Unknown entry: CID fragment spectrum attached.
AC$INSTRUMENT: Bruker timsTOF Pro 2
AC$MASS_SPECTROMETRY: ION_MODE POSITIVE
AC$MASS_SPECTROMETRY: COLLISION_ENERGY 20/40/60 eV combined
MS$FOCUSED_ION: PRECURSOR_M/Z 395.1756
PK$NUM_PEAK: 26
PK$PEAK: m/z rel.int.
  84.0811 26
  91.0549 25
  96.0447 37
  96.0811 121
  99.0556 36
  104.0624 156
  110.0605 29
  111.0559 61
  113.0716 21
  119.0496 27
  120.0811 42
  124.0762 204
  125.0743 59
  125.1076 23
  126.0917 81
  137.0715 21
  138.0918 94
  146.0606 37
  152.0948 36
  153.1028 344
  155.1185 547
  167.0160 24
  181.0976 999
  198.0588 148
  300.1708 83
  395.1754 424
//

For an [M+H]+ ion, the uncharged species has mass 395.1756 - 1.0073 = 394.1683 Da.
The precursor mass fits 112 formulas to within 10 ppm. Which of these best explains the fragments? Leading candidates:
C11H26N10O2S2 +0.4 ppm, 99%
C15H27FN4O5S -0.8 ppm, 99%
C16H20F2N8O2 +1.5 ppm, 98%
C16H31N2O5PS -2.0 ppm, 99%
C18H26N4O4S +2.1 ppm, 100%
The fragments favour C18H26N4O4S (+2.1 ppm; RDBE 8).
Key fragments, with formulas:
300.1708 C17H22N3O2+, loss of CH5NO2S
198.0588 C9H12NO2S+, loss of C9H15N3O2
181.0976 C9H13N2O2+, loss of C9H14N2O2S
155.1185 C8H15N2O+, loss of C10H12N2O3S
153.1028 C8H13N2O+, loss of C10H14N2O3S
138.0918 C8H12NO+, loss of C10H15N3O3S
124.0762 C7H10NO+, loss of C11H17N3O3S
104.0624 C8H8+, loss of C10H19N4O4S
96.0811 C6H10N+, loss of C12H17N3O4S
ID: c1cc(CS(=O)(=O)NC)ccc1CNC(=O)N1CCCC2C(=O)N(C)CC21  FORMULA: C18H26N4O4S
